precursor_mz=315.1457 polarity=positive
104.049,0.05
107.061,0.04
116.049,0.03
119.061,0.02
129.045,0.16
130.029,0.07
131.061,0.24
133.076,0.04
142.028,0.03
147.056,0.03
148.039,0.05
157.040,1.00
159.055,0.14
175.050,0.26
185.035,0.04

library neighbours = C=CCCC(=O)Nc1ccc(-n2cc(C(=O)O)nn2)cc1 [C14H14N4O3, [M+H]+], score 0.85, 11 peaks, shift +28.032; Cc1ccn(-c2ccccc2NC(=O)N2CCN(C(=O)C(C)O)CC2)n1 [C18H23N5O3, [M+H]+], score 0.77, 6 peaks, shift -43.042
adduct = [M+H]+
candidate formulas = C8H20ClFN8O2 (+0.8 ppm), C16H18N4O3 (+1.7 ppm), C12H26O7S (-4.8 ppm), C9H15FN10O2 (+6.6 ppm); 41 CHNOPSFCl formulas within 10 ppm
formula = C16H18N4O3
fragments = 157.040 C9H5N2O+, 130.029 C8H4NO+, 129.045 C8H5N2+, 104.049 C7H6N+
groups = carboxylic acid; amide; benzene ring
smiles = CC(CC(=O)Nc1ccc(-n2cc(C(=O)O)nn2)cc1)C1CC1
instrument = Bruker timsTOF Pro 2
collision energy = 40 eV
ccs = 187.6
